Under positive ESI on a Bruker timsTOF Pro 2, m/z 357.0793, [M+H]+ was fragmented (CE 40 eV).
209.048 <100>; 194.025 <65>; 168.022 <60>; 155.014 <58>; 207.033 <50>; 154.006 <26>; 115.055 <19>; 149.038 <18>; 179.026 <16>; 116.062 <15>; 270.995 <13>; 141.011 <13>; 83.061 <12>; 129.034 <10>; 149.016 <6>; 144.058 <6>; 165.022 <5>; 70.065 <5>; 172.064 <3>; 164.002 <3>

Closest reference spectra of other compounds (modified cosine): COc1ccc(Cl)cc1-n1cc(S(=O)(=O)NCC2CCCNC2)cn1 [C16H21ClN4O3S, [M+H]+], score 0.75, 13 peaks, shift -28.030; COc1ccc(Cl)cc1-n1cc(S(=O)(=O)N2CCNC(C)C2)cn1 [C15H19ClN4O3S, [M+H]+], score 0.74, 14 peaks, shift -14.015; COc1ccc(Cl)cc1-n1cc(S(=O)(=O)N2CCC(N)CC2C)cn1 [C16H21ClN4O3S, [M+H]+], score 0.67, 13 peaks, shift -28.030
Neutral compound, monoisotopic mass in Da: 356.0710
Formula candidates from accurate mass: C11H20N2O7S2 (+2.3 ppm), C14H17ClN4O3S (+2.9 ppm), C11H17FN2O8S (+8.6 ppm); 142 CHNOPSFCl formulas within 10 ppm
Top-ranked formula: C14H17ClN4O3S
Which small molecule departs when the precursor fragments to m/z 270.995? C4H10N2
Enter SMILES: COc1ccc(Cl)cc1-n1cc(S(=O)(=O)N2CCC(N)C2)cn1
